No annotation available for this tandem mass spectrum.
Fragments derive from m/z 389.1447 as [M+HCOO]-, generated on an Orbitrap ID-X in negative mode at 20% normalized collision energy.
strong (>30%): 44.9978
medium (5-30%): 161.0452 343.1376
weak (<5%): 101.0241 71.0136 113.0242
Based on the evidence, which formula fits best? C16H24O8. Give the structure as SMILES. COc1ccc(C(OC2OC(CO)C(O)C(O)C2O)C(C)O)cc1.
